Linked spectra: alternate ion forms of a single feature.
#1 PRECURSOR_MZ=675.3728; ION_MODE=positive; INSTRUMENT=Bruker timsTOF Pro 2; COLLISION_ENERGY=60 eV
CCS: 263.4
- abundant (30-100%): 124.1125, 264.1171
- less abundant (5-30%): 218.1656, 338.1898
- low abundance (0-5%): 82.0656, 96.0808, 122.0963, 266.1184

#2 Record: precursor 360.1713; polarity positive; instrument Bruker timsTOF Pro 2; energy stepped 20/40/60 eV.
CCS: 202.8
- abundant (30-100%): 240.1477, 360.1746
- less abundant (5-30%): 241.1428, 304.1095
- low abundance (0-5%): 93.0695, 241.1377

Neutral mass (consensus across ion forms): 337.1828 from 675.3728 as [2M+H]+; 337.1821 from 360.1713 as [M+Na]+
- Predicted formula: C17H27N3O2S
- Annotate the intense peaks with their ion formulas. from the [2M+H]+ precursor, 338.1898 C17H28N3O2S+; 264.1171 C13H18N3OS+; 218.1656 C13H20N3+; 124.1125 C8H14N+; 96.0808 C6H10N+
- Report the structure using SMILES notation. C=CCN1CCC(Nc2ccc(S(=O)(=O)C(C)(C)C)nc2)CC1
